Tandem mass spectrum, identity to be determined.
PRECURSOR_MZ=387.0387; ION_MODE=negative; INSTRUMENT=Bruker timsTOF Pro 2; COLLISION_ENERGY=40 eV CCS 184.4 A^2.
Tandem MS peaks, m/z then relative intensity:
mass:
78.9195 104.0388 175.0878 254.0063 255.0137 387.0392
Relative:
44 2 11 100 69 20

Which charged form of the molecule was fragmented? [M-H]-
Chemical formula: C15H21BrN2O3S
Structure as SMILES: C=CCCCS(=O)(=O)Nc1cc(N2CCOCC2)ccc1Br
